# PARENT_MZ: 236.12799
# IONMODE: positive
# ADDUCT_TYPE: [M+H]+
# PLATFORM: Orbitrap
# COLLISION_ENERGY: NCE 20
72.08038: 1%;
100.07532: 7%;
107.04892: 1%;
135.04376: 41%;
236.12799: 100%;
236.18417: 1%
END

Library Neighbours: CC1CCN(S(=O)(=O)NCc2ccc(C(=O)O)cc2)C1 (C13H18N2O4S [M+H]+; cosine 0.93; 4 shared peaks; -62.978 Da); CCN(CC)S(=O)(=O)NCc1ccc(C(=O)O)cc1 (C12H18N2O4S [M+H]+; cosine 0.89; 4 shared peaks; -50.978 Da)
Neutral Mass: 235.1208
Formula: C13H17NO3
Fragments: 135.04376 C8H7O2+; 100.07532 C5H10NO+
Diagnostic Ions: 100.07532 = methylene-morpholinium
Smiles: CC1CN(Cc2ccc(C(=O)O)cc2)CCO1
Name: 4-[(2-methylmorpholin-4-yl)methyl]benzoic acid
